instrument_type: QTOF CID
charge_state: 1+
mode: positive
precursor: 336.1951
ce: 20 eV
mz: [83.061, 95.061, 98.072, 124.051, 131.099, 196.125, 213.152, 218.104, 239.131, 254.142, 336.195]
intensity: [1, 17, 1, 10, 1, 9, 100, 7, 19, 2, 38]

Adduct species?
[M+H]+
Neutral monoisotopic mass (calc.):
335.1870
Best-matching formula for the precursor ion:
C15H23FN7O+
Assign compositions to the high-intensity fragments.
239.131 C11H16FN4O+, 218.104 C10H12N5O+, 213.152 C10H18FN4+, 196.125 C10H15FN3+, 124.051 C5H6N3O+
Peak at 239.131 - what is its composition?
C11H16FN4O+
Assign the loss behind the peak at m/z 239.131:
C4H7N3
Best-fit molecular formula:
C15H22FN7O
Total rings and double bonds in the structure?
8
Which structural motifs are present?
tertiary amine; urea; pyrrolidine; imidazole; pyrazole
What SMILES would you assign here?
C(c1nccn1C)N1CC(F)CC1CNC(=O)Nc1ccnn1C
